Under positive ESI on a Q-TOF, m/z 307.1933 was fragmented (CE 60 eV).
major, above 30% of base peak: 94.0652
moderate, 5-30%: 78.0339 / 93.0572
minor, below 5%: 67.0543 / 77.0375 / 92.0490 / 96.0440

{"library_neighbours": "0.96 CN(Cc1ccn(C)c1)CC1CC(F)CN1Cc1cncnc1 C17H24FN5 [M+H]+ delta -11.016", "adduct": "[M+H]+", "formula": "C16H23FN4O", "smiles": "C(c1cc(C)no1)N1CC(F)CC1CNCc1ccn(C)c1"}
